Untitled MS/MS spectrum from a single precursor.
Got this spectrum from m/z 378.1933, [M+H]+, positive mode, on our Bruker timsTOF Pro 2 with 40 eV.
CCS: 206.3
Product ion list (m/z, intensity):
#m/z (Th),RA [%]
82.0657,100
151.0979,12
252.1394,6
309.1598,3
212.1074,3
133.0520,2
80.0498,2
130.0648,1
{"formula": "C21H23N5O2", "rdbe": "13", "smiles": "Cc1cccc(Oc2ccc(NC(=O)CN3CCC(n4cncn4)C3)cc2)c1"}
